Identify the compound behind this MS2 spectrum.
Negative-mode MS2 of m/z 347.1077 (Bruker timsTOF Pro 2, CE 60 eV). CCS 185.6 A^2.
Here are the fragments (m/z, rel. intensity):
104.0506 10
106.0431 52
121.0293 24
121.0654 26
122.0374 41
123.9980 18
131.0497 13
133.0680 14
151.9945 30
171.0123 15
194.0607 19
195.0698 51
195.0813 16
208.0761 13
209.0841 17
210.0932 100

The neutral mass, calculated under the [M-H]- assumption, is 347.1077 + 1.0073 = 348.1150 Da.
The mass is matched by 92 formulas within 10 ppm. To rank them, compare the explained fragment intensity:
C10H20N8O2S2 -0.3 ppm, 100%
C16H18FN4O2P -0.5 ppm, 100%
C17H20N2O4S +1.7 ppm, 100%
C12H15F3N6O3 -2.3 ppm, 100%
The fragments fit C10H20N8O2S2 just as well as C17H20N2O4S, but the true formula is C17H20N2O4S (+1.7 ppm, RDBE 9).
Main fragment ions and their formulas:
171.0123 C7H7O3S-, loss of C10H12N2O
151.9945 C7H4O2S-, loss of C10H15N2O2
123.9980 C6H4OS-, loss of C11H15N2O3
121.0654 C8H9O-, loss of C9H10N2O3S
106.0431 C7H6O-, loss of C10H13N2O3S
Q: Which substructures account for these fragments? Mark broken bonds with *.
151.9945 *c1ccc(S(*)(=O)=O)c(C)c1
121.0654 *c1ccc(OC)cc1C
Final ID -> CNC(=O)Cc1ccc(NS(=O)(=O)c2ccc(OC)cc2C)cc1 | C17H20N2O4S
